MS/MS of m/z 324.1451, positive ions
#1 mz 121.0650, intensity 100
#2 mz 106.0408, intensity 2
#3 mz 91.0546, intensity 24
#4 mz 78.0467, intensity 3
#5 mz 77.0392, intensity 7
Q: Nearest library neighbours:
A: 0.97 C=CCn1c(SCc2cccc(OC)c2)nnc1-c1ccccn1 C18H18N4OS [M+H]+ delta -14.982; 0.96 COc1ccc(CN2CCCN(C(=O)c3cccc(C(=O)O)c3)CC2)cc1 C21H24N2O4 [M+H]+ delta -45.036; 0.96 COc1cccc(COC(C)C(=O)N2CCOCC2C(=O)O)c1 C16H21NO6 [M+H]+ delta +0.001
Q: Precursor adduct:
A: [M+H]+
Q: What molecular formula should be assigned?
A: C16H21NO6
Q: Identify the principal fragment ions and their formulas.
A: 121.0650 C8H9O+, 91.0546 C7H7+, 77.0392 C6H5+
Q: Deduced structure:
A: COc1cccc(COC(C)C(=O)N2CCOC(C(=O)O)C2)c1
Q: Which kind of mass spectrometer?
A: Bruker timsTOF Pro 2
Q: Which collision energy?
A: stepped 20/40/60 eV
Q: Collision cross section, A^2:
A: 231.0
